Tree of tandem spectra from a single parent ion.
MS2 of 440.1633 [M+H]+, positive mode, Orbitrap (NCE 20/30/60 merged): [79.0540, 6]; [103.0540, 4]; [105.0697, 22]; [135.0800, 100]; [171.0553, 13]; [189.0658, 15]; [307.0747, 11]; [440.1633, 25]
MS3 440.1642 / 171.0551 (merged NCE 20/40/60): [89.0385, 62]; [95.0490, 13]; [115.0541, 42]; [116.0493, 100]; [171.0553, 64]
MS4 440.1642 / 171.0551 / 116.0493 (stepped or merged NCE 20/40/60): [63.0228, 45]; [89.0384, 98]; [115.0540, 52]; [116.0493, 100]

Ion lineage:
C23H26N3O4S+, minus C13H19NO3S gives C10H7N2O+, minus C2HNO gives C8H6N+
{"formula": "C23H25N3O4S", "smiles": "COc1ccc(CCNC(=O)c2cc(-c3ccccc3)n(C3CCS(=O)(=O)C3)n2)cc1"}
